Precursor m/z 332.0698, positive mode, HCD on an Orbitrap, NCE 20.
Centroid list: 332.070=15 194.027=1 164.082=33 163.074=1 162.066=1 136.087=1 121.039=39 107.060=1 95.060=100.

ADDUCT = [M+H]+
FORMULA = C15H13N3O4S
SMILES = CN1C(C(=O)Nc2ccccn2)=C(O)c2ccccc2S1(=O)=O
NAME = piroxicam
